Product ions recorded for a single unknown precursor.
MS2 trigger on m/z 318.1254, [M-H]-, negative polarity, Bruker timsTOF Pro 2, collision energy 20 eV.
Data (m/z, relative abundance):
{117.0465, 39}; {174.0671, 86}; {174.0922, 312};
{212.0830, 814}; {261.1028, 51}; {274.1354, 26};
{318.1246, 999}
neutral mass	319.1321
precursor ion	C19H16N3O2-
fragments	174.0922 C11H12NO-; 174.0671 C9H8N3O-; 117.0465 C7H5N2-
formula	C19H17N3O2
rdbe	13
groups	amide; benzene ring; furan; pyrazole
smiles	CC(c1cc2ccccc2o1)N(C)C(=O)c1n[nH]c2ccccc12
